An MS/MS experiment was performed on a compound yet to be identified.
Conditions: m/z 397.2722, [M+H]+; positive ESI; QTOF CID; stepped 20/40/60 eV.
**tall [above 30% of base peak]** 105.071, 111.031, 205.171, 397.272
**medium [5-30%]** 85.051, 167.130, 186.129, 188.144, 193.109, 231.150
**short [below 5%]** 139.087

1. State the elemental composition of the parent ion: C22H33N6O+
2. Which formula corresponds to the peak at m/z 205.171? C13H21N2+
3. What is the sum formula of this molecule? C22H32N6O
4. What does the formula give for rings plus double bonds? 10
5. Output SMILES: O=C(NCC1CCN(CCc2ccccc2)C1)Nc1ncn(C2CCCCC2)n1
